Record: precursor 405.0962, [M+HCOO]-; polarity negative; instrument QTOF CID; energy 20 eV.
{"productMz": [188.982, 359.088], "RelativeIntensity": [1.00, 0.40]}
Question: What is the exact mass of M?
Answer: 360.0966
Question: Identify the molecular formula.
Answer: C18H20N2O2S2
Question: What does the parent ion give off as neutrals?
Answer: CH2O2 (formic acid from the adduct) to 359.088
Question: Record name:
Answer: N-[3-(morpholin-4-yl)propyl]-3,7-dithiatricyclo[6.4.0.0,2,6]dodeca-1(8),2(6),4,9,11-pentaene-4-carboxamide
Question: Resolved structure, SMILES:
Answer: O=C(NCCCN1CCOCC1)c1cc2sc3ccccc3c2s1
